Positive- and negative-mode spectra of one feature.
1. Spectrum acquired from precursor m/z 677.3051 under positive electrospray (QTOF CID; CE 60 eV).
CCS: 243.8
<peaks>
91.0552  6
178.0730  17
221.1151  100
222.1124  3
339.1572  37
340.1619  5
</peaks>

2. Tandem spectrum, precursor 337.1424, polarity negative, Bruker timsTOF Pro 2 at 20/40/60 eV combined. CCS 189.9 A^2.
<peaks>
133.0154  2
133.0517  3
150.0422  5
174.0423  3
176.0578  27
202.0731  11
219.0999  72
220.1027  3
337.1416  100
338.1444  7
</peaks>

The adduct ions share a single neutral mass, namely 338.1489 from 677.3051 as [2M+H]+, 338.1497 from 337.1424 as [M-H]-.
What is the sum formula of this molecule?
C17H18N6O2
Product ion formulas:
from the [2M+H]+ precursor, 339.1572 C17H19N6O2+; 221.1151 C9H13N6O+; 178.0730 C7H8N5O+; 91.0552 C7H7+
Assigned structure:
O=C(Cc1ccccc1)N1CCN(c2nc(=O)c3cn[nH]c3[nH]2)CC1
Compound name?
6-[4-(2-phenylacetyl)piperazin-1-yl]-1H,4H,7H-pyrazolo[3,4-d]pyrimidin-4-one
